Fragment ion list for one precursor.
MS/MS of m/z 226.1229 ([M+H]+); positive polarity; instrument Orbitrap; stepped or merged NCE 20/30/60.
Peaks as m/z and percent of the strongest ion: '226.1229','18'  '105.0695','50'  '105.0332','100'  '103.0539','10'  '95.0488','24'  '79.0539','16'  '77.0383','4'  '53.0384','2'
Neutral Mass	225.1154
Fragments	105.0695 C8H9+; 105.0332 C7H5O+; 103.0539 C8H7+; 79.0539 C6H7+; 77.0383 C6H5+
Formula	C15H15NO
Rdbe	9
Groups	amide; benzene ring
Smiles	O=C(NCCc1ccccc1)c1ccccc1
Name	N-phenethylbenzamide
